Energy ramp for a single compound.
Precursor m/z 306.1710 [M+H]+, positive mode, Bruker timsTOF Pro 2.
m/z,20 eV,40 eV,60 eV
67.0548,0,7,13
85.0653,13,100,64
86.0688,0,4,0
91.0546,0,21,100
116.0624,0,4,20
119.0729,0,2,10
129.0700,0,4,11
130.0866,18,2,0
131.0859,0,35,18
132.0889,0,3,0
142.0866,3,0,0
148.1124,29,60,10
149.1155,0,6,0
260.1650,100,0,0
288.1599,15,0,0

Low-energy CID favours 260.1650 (C16H22NO2+), whereas high-energy CID favours 91.0546 (C7H7+).
{"fragments": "288.1599 C17H22NO3+; 260.1650 C16H22NO2+; 148.1124 C10H14N+; 131.0859 C10H11+; 130.0866 C6H12NO2+; 129.0700 C10H9+; 119.0729 C8H9N+; 116.0624 C9H8+", "formula": "C17H23NO4", "name": "2-{[(oxan-2-yl)formamido]methyl}-2-phenylbutanoic acid", "smiles": "CCC(CNC(=O)C1CCCCO1)(C(=O)O)c1ccccc1"}
